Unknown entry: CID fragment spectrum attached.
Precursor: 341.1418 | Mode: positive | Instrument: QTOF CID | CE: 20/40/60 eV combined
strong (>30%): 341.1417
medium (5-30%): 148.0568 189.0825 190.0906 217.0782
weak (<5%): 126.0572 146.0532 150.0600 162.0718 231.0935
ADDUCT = [M+H]+
FORMULA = C18H17FN4O2
SMILES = COc1ccncc1NC(=O)c1ccc(-n2nc(C)cc2C)c(F)c1
